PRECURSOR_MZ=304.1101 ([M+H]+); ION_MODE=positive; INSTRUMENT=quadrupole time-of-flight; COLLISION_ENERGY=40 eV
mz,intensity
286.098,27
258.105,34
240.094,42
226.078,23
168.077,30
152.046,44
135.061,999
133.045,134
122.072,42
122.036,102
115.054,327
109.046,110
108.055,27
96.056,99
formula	C15H14FN3O3
smiles	O=C(O)Cn1ccc(NC(=O)C2(c3cccc(F)c3)CC2)n1
